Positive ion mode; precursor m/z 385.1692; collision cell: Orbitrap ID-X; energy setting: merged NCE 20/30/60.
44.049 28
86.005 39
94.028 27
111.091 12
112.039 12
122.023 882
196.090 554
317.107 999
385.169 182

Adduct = [M+H]+
Formula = C20H24N4O2S
Fragments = 317.107 C15H17N4O2S+; 196.090 C9H14N3S+; 122.023 C6H4NO2+; 86.005 C3H4NS+
Smiles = O=C(c1ccc(OC2CCCC2)nc1)N1CC2CN(c3nccs3)CC2C1
